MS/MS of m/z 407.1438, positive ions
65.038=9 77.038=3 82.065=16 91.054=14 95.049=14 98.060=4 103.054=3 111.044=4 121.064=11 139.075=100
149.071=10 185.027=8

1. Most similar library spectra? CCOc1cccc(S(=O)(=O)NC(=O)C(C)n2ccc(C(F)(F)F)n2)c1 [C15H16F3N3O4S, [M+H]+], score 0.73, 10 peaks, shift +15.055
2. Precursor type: [M+H]+
3. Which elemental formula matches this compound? C20H23FN2O4S
4. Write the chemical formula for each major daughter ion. 121.064 C8H9O+; 95.049 C6H7O+; 91.054 C7H7+; 82.065 C5H8N+; 65.038 C5H5+
5. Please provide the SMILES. CCOc1cccc(S(=O)(=O)N2CCC(C(=O)Nc3ccc(F)cc3)CC2)c1
6. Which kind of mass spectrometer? Orbitrap ID-X
7. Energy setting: NCE 60%
